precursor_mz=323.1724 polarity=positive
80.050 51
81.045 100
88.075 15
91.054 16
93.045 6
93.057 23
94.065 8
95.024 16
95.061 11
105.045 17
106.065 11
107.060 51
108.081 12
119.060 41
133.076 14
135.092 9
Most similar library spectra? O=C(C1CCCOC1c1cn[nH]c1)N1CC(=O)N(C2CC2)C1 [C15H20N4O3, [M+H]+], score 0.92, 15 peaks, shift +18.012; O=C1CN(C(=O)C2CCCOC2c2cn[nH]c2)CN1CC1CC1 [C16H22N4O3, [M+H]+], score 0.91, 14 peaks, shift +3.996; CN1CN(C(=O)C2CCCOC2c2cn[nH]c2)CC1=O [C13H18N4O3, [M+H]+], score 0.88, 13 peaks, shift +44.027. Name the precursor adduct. [M+H]+. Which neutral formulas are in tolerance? C15H22N4O4 (+3.2 ppm), C10H23ClN8O2 (+5.8 ppm), C15H25ClF2N2O (+8.6 ppm), C12H23F5N2O2 (-8.8 ppm), C14H25F2N2O2P (+9.2 ppm); 28 CHNOPSFCl formulas within 10 ppm. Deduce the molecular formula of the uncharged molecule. C15H22N4O4. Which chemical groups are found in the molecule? amide, lactam, methoxy, pyrazole. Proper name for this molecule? 3-(2-methoxyethyl)-1-[(2R,3R)-2-(1H-pyrazol-4-yl)oxane-3-carbonyl]imidazolidin-4-one. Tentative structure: COCCN1CN(C(=O)C2CCCOC2c2cn[nH]c2)CC1=O. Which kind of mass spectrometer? Bruker timsTOF Pro 2. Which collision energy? 60 eV. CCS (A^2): 168.7.
